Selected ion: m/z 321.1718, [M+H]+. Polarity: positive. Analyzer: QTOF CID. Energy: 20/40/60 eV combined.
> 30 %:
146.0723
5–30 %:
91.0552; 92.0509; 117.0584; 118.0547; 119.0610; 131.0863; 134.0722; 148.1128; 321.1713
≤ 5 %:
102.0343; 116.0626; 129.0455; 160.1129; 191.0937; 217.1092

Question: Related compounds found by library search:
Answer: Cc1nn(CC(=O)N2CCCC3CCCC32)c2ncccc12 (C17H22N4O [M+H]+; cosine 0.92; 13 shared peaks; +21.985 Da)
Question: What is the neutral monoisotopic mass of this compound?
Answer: 320.1637
Question: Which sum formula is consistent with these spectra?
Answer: C19H20N4O
Question: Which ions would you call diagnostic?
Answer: 91.0552 = benzyl/tropylium
Question: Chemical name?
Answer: 2-{3-methyl-1H-pyrazolo[3,4-b]pyridin-1-yl}-N-[(1R,2S)-1-methyl-2-phenylcyclopropyl]acetamide
Question: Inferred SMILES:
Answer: c1(C2CC2(C)NC(=O)Cn2nc(C)c3cccnc32)ccccc1
